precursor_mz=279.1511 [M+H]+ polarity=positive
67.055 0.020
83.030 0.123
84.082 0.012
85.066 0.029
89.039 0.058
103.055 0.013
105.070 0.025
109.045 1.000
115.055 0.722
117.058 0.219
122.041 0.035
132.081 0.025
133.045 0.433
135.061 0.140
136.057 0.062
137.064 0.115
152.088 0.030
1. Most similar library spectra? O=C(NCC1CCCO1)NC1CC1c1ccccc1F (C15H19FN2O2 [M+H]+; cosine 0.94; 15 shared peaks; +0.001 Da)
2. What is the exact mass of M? 278.1431
3. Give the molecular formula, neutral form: C15H19FN2O2
4. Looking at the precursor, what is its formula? C15H20FN2O2+
5. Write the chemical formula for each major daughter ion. 133.045 C9H6F+, 115.055 C9H7+, 109.045 C7H6F+
6. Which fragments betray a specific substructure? 109.045 = fluorobenzyl
7. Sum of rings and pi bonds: 7
8. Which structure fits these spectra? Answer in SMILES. O=C(NC1CCCOC1)NC1CC1c1ccccc1F
9. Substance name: 3-[(1RS,2SR)-2-(2-fluorophenyl)cyclopropyl]-1-[(3S)-oxan-3-yl]urea
10. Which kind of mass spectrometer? Bruker timsTOF Pro 2
11. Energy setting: 60 eV
12. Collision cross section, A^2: 160.8
